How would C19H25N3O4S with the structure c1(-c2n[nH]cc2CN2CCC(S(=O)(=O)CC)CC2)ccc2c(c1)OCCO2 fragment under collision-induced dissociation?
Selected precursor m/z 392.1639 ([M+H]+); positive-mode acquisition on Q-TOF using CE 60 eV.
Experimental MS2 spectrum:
# 质荷比,相对强度,归属
104.050,13,
107.013,7,C6H3O2+
115.055,11,
116.050,15,
131.061,42,C8H7N2+
132.046,38,C5H10NOS+
141.046,8,C9H5N2+
143.060,12,C9H7N2+
155.061,8,C10H7N2+
159.056,95,C9H7N2O+
160.053,19,
161.061,17,
171.056,9,C10H7N2O+
172.047,12,
174.056,10,
175.063,9,
187.053,19,
188.072,69,
198.056,31,C12H8NO2+
215.082,100,C12H11N2O2+
CCS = 190.6
